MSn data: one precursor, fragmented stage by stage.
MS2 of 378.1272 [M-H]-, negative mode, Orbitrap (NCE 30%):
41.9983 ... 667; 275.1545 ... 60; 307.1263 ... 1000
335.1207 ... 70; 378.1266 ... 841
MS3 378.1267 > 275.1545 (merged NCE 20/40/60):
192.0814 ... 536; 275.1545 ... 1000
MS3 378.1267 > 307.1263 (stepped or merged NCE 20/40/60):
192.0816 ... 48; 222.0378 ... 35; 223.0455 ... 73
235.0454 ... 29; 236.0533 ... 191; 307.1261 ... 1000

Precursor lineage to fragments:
C21H20N3O2S- -(C2HNO2S)-> C19H19N2-
C21H20N3O2S- -(C2HNO2)-> C19H19N2S-
Assigned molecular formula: C21H21N3O2S
Proposed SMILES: NC1CCCN(c2c(C=C3SC(=O)NC3=O)cccc2-c2ccccc2)C1
